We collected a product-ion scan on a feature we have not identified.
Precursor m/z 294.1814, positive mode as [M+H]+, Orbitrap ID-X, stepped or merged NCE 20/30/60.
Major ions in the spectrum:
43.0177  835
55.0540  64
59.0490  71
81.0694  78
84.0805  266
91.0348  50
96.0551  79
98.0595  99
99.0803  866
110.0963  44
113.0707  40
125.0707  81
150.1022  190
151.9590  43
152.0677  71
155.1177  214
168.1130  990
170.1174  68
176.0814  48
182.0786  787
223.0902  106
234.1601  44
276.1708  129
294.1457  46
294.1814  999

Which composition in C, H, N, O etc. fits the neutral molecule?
C15H23N3O3
Resolved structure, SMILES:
CC1CC(C)C(C(=O)Nc2cc(C3CCCOC3)[nH]n2)O1
